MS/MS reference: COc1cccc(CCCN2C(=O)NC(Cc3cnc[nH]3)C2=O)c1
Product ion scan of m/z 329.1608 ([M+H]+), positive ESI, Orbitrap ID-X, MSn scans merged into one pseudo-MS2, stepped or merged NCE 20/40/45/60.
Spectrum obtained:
# SMALL PEAKS (<5%)
78.0464
# MID-SIZE PEAKS (5-30%)
54.0338 / 56.0494 / 81.0446 / 82.0523 / 83.0602 / 91.0541 / 93.0446 / 108.0555 / 121.0647 / 149.0961 / 164.0456 / 166.1228
# BIG PEAKS (>30%)
110.0711 / 136.0505 / 329.1609
